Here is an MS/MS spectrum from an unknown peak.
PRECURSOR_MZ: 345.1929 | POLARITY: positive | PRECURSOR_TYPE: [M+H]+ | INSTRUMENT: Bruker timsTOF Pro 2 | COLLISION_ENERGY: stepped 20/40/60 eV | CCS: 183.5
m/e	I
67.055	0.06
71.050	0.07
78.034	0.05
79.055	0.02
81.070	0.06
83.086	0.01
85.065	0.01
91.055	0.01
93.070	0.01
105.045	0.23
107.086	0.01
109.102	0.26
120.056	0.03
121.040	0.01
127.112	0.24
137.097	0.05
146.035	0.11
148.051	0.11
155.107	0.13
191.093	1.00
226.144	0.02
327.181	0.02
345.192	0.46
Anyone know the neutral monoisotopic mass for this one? 344.1848
Which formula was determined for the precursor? C18H25N4O3+
Main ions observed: 191.093 C9H11N4O+; 155.107 C9H15O2+; 146.035 C7H4N3O+; 127.112 C8H15O+; 109.102 C8H13+
m/z 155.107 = C9H15O2+
Determine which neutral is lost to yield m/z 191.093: C9H14O2
Chemical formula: C18H24N4O3
How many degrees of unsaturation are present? 9
Q: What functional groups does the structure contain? amide; pyridine
Best-matching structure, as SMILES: CC(C)C1OCCCC1C(=O)N(C)Cc1nc(-c2cccnc2)no1
